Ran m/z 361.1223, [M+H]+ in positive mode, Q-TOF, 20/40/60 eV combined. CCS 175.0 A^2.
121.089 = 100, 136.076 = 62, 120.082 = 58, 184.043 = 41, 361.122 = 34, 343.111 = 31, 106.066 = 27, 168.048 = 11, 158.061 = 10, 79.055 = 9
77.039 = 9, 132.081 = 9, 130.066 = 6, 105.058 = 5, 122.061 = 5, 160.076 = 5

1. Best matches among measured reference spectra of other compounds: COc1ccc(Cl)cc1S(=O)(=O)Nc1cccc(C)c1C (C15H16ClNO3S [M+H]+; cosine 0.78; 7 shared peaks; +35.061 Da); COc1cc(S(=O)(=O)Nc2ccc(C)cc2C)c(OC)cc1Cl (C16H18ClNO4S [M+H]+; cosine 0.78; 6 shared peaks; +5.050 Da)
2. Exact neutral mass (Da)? 360.1144
3. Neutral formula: C18H20N2O4S
4. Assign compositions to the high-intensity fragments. 136.076 C8H10NO+; 121.089 C8H11N+; 120.082 C8H10N+
5. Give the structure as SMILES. CN(C)c1ccc(S(=O)(=O)Nc2ccc(C3CC3C(=O)O)cc2)cc1
